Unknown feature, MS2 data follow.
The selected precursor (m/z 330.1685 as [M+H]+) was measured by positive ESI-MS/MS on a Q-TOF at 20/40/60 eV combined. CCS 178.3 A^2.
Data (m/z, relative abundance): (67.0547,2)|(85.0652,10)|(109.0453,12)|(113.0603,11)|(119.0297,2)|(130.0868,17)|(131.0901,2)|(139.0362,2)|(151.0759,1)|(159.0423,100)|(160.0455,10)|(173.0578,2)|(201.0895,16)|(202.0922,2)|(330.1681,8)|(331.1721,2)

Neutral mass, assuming [M+H]+: 330.1685 - 1.0073 = 329.1612 Da.
Formula: C17H22F3NO2, +2.9 ppm, RDBE 6 (one of 37 candidates at 10 ppm).
My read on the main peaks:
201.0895 C11H12F3+, loss of C6H11NO2
159.0423 C8H6F3+, loss of C9H17NO2
130.0868 C6H12NO2+, loss of C11H11F3
113.0603 C6H9O2+, loss of C11H14F3N
109.0453 C7H6F+, loss of C10H17F2NO2
85.0652 C5H9O+, loss of C12H14F3NO
The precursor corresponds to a C17H22F3NO2 species with structure CCCC(NC(=O)C1CCOCC1)c1cccc(C(F)(F)F)c1.
